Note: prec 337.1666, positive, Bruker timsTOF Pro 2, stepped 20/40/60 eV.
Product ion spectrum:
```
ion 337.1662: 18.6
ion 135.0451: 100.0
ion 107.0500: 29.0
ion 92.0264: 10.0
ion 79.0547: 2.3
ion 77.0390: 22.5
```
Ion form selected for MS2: [M+H]+. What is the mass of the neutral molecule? 336.1586. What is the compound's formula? C19H20N4O2. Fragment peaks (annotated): 135.0451 C8H7O2+, 107.0500 C7H7O+, 77.0390 C6H5+. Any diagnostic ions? 135.0451 = methylenedioxybenzyl or methoxybenzoyl; 77.0390 = phenyl. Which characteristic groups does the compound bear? amide; methoxy; nitrile; benzene ring; pyridine. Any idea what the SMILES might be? COc1cccc(C(=O)N2CCCN(c3ccc(C#N)nc3)CC2)c1.
